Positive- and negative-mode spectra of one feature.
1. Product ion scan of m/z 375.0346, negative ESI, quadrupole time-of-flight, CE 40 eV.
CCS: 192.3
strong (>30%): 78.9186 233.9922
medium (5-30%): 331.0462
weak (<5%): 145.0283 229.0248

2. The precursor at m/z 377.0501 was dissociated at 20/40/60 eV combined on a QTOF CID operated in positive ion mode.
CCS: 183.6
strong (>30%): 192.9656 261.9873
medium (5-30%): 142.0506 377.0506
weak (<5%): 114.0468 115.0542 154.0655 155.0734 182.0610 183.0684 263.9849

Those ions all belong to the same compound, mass 376.0419 from 375.0346 as [M-H]-, 376.0428 from 377.0501 as [M+H]+.
Q: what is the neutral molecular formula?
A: C17H17BrN2O3
Q: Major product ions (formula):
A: from the [M+H]+ precursor, 261.9873 C12H9BrNO+, 155.0734 C11H9N+, 142.0506 C6H8NO3+
Q: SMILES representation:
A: Cn1c(C(=O)N2CCC(C(=O)O)C2)ccc1-c1cccc(Br)c1
Q: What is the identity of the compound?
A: 1-[5-(3-bromophenyl)-1-methyl-1H-pyrrole-2-carbonyl]pyrrolidine-3-carboxylic acid
